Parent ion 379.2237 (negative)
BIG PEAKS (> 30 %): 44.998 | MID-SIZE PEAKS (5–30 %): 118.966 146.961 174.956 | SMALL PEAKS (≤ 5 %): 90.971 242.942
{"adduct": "[M+HCOO]-", "formula": "C19H30N2O3", "groups": "methoxy, urea, benzene ring", "smiles": "CCCCOc1ccc(CNC(=O)NC2CCCCC2)cc1OC", "instrument": "Orbitrap ID-X, MSn scans merged into one pseudo-MS2", "collision_energy": "NCE 15/20/40/60 merged"}
